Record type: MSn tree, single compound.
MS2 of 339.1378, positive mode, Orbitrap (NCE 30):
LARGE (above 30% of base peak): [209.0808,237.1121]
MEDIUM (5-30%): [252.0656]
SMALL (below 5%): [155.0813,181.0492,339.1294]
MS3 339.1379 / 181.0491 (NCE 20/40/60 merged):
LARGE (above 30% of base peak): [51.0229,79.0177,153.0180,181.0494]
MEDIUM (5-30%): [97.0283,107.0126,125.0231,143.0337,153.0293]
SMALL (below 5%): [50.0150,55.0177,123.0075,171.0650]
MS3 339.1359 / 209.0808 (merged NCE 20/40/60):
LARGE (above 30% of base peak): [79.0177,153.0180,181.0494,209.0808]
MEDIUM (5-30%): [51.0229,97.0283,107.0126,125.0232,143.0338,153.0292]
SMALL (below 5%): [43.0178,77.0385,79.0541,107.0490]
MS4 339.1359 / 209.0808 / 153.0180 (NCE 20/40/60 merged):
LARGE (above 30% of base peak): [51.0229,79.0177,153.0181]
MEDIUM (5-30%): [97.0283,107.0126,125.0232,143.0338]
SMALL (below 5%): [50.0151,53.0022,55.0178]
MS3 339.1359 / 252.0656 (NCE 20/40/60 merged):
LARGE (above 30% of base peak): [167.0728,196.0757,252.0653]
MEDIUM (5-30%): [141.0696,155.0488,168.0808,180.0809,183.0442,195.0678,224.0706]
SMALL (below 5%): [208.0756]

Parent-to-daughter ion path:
C16H23N2O4S+, minus C5H10N2S gives C11H13O4+, minus C4H8 gives C7H5O4+
Fragmented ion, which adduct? [M+H]+
Elemental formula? C16H22N2O4S
Annotation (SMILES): CCOc1cc(C(=O)NC2=NCCS2)cc(OCC)c1OCC
